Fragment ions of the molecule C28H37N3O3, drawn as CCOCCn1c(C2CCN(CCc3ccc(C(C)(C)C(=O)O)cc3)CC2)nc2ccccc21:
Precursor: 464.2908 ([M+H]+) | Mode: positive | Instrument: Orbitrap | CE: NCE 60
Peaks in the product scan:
272.1654  100
145.1012  36
191.1070  31
257.1655  24
96.0806  20
185.1077  19
133.0760  14
105.0698  9
45.0334  8
121.0647  7
82.0649  4
217.1341  4
119.0856  3
286.1920  3
117.0697  3
274.1917  3
